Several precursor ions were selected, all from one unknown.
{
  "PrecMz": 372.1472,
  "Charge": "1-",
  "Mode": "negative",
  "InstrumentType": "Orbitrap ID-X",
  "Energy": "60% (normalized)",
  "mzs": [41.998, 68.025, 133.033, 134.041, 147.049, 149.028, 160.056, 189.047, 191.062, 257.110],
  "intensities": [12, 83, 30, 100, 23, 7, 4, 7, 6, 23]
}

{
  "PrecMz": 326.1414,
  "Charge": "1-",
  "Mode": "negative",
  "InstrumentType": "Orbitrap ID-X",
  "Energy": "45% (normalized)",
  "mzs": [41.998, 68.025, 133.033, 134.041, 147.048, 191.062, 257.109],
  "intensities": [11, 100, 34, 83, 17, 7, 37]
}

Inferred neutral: 327.1490 from 372.1472 as [M+HCOO]-, 327.1487 from 326.1414 as [M-H]-
1. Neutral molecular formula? C17H18FN5O
2. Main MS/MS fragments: from the [M-H]- precursor, 257.109 C15H14FN2O-, 134.041 C8H5FN-, 133.033 C8H4FN-, 68.025 C2H2N3-, 41.998 CNO-
3. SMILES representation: O=C(c1cc2cc(F)ccc2[nH]1)N1CCCC(Cn2ccnn2)C1
